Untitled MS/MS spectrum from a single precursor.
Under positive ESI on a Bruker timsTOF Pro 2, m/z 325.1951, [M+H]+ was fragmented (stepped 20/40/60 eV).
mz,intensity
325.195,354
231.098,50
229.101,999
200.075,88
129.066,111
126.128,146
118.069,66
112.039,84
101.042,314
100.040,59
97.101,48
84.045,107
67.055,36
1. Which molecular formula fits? C17H28N2O2S
2. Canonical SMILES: O=C(NC1CCSCC1)C1CC(=O)N(C2CCCCCC2)C1
